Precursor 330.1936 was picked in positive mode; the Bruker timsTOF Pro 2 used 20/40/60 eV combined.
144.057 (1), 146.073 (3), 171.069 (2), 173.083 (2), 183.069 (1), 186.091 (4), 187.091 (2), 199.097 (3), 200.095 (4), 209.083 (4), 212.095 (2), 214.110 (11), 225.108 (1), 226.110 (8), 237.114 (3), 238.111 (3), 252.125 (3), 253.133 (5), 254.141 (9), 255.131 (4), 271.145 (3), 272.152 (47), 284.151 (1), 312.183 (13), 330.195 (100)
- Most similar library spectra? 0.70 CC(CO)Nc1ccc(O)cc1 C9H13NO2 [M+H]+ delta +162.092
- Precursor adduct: [M+H]+
- Best-fit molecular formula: C17H23N5O2
- Candidate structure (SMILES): C1CC(O)CN(c2ncc(-c3ccc(NC(C)CO)nc3)cn2)C1
